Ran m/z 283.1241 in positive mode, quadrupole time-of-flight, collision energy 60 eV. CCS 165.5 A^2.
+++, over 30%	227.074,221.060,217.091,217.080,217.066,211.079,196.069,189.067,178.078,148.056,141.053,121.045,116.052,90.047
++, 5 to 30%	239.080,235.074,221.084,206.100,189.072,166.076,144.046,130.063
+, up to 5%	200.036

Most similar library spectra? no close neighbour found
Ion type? [M+H-CH3OH]+
Formulas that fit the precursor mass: C18H19FN2O2 (-0.1 ppm), C12H24ClFN2O4 (+6.9 ppm), C14H15FN8 (+8.5 ppm); 40 CHNOPSFCl formulas within 10 ppm
Empirical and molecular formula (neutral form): C18H19FN2O2
What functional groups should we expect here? amide, methoxy, secondary amine, benzene ring, aryl fluoride
Structure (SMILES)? COCc1ccccc1C(=O)Nc1ccc2c(c1F)CCNC2
Library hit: N-(5-fluoro-1,2,3,4-tetrahydroisoquinolin-6-yl)-2-(methoxymethyl)benzamide
